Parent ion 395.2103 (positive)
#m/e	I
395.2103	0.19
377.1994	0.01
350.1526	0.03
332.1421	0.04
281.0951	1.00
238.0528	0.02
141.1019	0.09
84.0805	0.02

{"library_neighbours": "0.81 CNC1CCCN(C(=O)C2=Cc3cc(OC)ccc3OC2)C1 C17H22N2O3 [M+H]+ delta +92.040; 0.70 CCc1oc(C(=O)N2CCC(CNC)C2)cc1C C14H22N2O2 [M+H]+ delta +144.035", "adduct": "[M+H]+", "candidate_formulas": "C14H30F4N4O2S (+1.2 ppm), C18H34O7S (+1.3 ppm), C19H30N4O3S (-2.1 ppm), C19H27F5N2O (-3.4 ppm), C19H27FN4O4 (+3.5 ppm); 32 CHNOPSFCl formulas within 5 ppm", "formula": "C19H30N4O3S", "precursor_ion": "C19H31N4O3S+", "rdbe": "7", "smiles": "CNC1CCCN(C(=O)c2cc(S(=O)(=O)N(C)C)ccc2N2CCCC2)C1", "instrument": "Orbitrap ID-X", "collision_energy": "20% (normalized)"}
